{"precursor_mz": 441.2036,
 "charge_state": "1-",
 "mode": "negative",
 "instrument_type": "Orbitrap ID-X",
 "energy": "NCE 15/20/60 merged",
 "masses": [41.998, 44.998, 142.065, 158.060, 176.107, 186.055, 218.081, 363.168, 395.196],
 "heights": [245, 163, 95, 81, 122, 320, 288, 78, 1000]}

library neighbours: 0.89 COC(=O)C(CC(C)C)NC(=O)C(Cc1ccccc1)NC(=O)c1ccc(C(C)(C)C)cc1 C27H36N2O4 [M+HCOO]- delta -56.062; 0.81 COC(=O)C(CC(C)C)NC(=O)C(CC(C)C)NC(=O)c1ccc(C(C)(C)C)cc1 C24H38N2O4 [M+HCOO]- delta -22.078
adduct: [M+HCOO]-
formula: C23H28N2O4
fragments: 395.196 C23H27N2O4-, 44.998 CHO2-, 41.998 CNO-
diagnostic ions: 41.998 = cyanate
smiles: COC(=O)CNC(=O)C(Cc1ccccc1)NC(=O)c1ccc(C(C)(C)C)cc1
